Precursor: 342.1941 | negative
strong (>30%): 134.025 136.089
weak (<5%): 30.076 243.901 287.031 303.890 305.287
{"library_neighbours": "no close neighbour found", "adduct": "[M-H]-", "neutral_mass": "343.2008", "formula": "C18H25N5O2", "smiles": "CCc1nc(C2CCN(CC(=O)Nc3ccc(OC)cc3)CC2)n[nH]1", "name": "2-[4-(5-ethyl-1H-1,2,4-triazol-3-yl)piperidin-1-yl]-N-(4-methoxyphenyl)acetamide", "instrument": "Bruker timsTOF Pro 2", "collision_energy": "60 eV", "ccs": "215.2"}
